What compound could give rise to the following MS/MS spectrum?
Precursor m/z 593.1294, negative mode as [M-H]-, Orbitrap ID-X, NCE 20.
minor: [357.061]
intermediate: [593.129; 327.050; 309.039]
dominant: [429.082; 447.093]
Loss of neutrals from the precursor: C9H6O2 (a coumaroyl unit) to 447.093. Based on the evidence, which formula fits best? C30H26O13. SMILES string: O=C(C=Cc1ccc(O)cc1)OC1C(c2c(O)cc(O)c3c(=O)cc(-c4ccc(O)c(O)c4)oc23)OC(CO)C(O)C1O. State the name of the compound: Orientin-2''-O-p-trans-coumarate. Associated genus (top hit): Trigonella.
